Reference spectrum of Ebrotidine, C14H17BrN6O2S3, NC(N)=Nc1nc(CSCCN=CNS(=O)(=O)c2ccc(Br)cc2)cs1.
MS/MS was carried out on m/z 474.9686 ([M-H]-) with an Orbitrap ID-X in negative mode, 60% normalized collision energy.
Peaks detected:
**> 30 %** 78.9184 169.9605 260.9327
**5–30 %** 57.9752 58.9956 66.0093 111.0018 138.0126 168.9769 196.9712 233.9222
**≤ 5 %** 218.9115
